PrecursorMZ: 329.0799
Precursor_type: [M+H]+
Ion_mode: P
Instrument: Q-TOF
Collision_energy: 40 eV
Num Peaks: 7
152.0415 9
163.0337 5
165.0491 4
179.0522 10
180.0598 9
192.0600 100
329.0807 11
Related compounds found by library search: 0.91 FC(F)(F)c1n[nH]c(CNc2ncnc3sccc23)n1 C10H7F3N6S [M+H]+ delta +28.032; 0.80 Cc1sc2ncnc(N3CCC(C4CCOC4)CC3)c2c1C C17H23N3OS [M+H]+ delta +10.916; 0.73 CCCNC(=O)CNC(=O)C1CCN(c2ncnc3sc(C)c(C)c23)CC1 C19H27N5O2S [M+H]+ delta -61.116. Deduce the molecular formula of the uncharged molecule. C12H11F3N6S. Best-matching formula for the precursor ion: C12H12F3N6S+. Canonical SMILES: Cc1sc2ncnc(NCc3nc(C(F)(F)F)n[nH]3)c2c1C. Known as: 5,6-dimethyl-N-{[3-(trifluoromethyl)-1H-1,2,4-triazol-5-yl]methyl}thieno[2,3-d]pyrimidin-4-amine.
